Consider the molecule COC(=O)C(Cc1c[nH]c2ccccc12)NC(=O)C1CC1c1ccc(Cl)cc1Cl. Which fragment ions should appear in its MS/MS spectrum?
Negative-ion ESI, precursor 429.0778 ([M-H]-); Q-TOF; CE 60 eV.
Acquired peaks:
Peak	M/Z	norm. int.	assignment
1	94.0290	19	C5H4NO-
2	96.0082	42
3	98.0240	5	C4H4NO2-
4	109.0153	3
5	110.0191	3
6	149.0154	100
7	158.9793	40	C7H5Cl2-
8	182.9742	8
9	182.9769	7
10	184.9933	93
11	189.0205	4
12	204.0201	16
13	205.0112	3
14	232.0348	6
15	239.9979	3
16	265.0496	4
17	293.0464	4
18	307.0498	4
CCS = 198.2
